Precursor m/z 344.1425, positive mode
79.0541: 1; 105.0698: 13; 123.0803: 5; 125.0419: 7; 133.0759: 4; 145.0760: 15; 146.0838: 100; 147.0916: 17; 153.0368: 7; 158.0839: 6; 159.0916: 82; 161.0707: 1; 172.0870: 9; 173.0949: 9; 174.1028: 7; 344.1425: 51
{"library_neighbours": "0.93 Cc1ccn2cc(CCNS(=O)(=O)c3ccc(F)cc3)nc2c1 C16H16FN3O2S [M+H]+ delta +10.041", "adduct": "[M+H]+", "neutral_mass": "343.1354", "formula": "C18H21N3O2S", "precursor_ion": "C18H22N3O2S+", "fragments": "159.0916 C10H11N2+, 147.0916 C9H11N2+, 146.0838 C9H10N2+, 145.0760 C9H9N2+, 105.0698 C8H9+", "smiles": "Cc1ccc(S(=O)(=O)NCCc2cn3cccc(C)c3n2)c(C)c1", "instrument": "Orbitrap ID-X", "collision_energy": "NCE 45"}
